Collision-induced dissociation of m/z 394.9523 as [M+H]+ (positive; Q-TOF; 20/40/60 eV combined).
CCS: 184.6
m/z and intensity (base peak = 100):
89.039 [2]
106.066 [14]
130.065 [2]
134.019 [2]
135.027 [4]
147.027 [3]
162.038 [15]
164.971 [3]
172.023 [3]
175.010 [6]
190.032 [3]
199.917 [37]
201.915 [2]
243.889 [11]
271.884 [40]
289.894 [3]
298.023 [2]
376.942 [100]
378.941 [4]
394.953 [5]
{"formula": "C15H11BrN2O2S2", "groups": "amide, alcohol, benzene ring, thiophene, thiazole, aryl bromide", "smiles": "c1(C(=O)Nc2cccc(CO)c2)csc(-c2cc(Br)cs2)n1"}
